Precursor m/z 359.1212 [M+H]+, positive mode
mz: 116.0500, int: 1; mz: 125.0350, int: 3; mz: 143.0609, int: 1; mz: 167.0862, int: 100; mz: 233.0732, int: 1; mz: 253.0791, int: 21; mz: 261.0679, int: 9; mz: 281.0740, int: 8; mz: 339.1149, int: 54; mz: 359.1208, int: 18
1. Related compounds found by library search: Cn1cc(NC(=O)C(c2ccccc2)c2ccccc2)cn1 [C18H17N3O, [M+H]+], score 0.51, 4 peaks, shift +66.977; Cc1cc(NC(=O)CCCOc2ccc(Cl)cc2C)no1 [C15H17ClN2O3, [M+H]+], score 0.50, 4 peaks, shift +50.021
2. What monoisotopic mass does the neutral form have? 358.1129
3. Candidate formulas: C19H16F2N2O3 (+2.9 ppm), C13H18F4N2O5 (-3.5 ppm), C15H20F5O2P (+5.1 ppm); 101 CHNOPSFCl formulas within 10 ppm
4. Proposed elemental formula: C19H16F2N2O3
5. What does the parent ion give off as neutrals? FH (hydrogen fluoride) to 339.1149, C6H6 (benzene) to 281.0740
6. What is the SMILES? Cc1onc(OC(F)F)c1NC(=O)C(c1ccccc1)c1ccccc1
7. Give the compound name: N-[3-(difluoromethoxy)-5-methyl-1,2-oxazol-4-yl]-2,2-diphenylacetamide
8. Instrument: Bruker timsTOF Pro 2
9. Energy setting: 20 eV
10. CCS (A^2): 181.1
